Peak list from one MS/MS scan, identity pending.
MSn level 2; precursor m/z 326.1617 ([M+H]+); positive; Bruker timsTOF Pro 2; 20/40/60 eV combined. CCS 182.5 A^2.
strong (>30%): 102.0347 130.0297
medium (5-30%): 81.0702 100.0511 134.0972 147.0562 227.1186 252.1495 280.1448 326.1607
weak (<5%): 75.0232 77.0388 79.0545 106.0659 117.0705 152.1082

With [M+H]+ as the ion type, we get M = 326.1617 - 1.0073 = 325.1544.
Note: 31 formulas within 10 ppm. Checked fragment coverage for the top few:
C17H19N5O2 +1.7 ppm, 100%
C14H20FN5O3 -1.8 ppm, 89%
C15H24N3O3P -3.4 ppm, 89%
C14H23N5O2S -8.7 ppm, 84%
The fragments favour C17H19N5O2 (+1.7 ppm; RDBE 11).
Assigned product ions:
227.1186 C14H15N2O+, loss of C3H5N3O
147.0562 C8H7N2O+, loss of C9H13N3O
134.0972 C9H12N+, loss of C8H8N4O2
130.0297 C8H4NO+, loss of C9H16N4O
102.0347 C7H4N+, loss of C10H16N4O2
100.0511 C3H6N3O+, loss of C14H14N2O
81.0702 C6H9+, loss of C11H11N5O2
Fragment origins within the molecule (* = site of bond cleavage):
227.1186 *C1CCCCC1NC(=O)c1cccc(C#N)c1
147.0562 *NC(=O)c1cccc(C#N)c1
130.0297 *C(=O)c1cccc(C#N)c1
102.0347 *c1cccc(C#N)c1
Top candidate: 3-cyano-N-[(1S,2R)-2-[4-(hydroxymethyl)-1H-1,2,3-triazol-1-yl]cyclohexyl]benzamide, C17H19N5O2, SMILES N#Cc1cccc(C(=O)NC2CCCCC2n2cc(CO)nn2)c1
